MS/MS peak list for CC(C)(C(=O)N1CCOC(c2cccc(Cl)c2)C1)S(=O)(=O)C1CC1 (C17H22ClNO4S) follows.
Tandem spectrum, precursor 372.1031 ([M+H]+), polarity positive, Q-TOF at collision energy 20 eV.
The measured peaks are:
strong (>30%): 267.1027 372.1040 [C17H23ClNO4S+]
medium (5-30%): 89.0063 [C3H5OS+] 114.0920 [C6H12NO+] 138.0238 180.0584 [C10H11ClN+] 218.0849 [C9H16NO3S+] 223.0766 238.1002 [C13H17ClNO+] 249.0923 266.0953 [C14H17ClNO2+] 354.0947 [C17H21ClNO3S+]
weak (<5%): 113.0838 [C6H11NO+] 175.0429 [C7H11O3S+] 179.0500 234.0692 [C13H13ClNO+]
